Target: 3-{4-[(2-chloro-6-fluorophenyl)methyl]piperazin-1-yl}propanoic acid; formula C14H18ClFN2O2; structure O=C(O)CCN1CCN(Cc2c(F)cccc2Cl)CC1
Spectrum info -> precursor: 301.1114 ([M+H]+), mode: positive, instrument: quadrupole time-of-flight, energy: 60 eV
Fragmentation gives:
strong (>30%): 143.006
medium (5-30%): 70.066 74.060 83.029 83.060 84.068 99.092 107.030 108.037 116.071 116.990
weak (<5%): 73.029 97.076
CCS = 167.6
